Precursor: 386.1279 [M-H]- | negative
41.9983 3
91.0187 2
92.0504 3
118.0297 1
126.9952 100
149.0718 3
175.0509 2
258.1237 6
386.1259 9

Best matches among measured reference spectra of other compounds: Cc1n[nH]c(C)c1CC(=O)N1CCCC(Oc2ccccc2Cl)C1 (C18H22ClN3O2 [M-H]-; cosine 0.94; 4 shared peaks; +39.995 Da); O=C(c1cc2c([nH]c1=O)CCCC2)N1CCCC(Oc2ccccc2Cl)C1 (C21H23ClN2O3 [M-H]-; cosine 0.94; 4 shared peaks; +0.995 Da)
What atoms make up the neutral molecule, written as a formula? C20H22ClN3O3
Formula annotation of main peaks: 258.1237 C14H16N3O2-, 126.9952 C6H4ClO-
Annotated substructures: amide; urea; benzene ring; piperidine; aryl chloride
Molecular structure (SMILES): CNC(=O)c1cccc(NC(=O)N2CCC(Oc3ccccc3Cl)CC2)c1
MS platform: Orbitrap ID-X, MSn scans merged into one pseudo-MS2
CE: NCE 20/30/40/60 merged
